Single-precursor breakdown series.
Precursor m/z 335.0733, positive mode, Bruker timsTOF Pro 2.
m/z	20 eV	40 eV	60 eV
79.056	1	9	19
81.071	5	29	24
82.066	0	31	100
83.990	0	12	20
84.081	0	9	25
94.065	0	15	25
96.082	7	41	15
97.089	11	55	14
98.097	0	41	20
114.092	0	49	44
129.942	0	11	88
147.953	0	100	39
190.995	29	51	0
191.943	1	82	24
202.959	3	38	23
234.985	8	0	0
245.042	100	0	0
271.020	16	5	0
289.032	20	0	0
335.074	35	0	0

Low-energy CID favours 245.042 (C9H13N2O2S2+), whereas high-energy CID favours 82.066 (C5H8N+).
Q: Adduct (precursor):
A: [M+H]+
Q: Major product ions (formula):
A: 289.032 C10H13N2O4S2+; 271.020 C10H11N2O3S2+; 245.042 C9H13N2O2S2+; 202.959 C5H3N2O3S2+; 191.943 C4H2NO4S2+; 190.995 C5H7N2O2S2+; 147.953 C3H2NO2S2+; 129.942 C3NOS2+
Q: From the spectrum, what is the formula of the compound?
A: C12H18N2O5S2
Q: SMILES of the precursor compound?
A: CCOCC1CCCN(S(=O)(=O)c2csnc2C(=O)O)C1
Q: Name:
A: 4-{[3-(ethoxymethyl)piperidin-1-yl]sulfonyl}-1,2-thiazole-3-carboxylic acid
